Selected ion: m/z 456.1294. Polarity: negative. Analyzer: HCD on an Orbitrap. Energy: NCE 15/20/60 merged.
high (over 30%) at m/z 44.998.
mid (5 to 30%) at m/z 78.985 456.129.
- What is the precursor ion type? [M+HCOO]-
- State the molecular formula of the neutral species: C17H24F3NO5S
- Structure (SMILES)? CN(C1c2cc(OCCCC(F)(F)F)ccc2OC(C)(C)C1O)S(C)(=O)=O
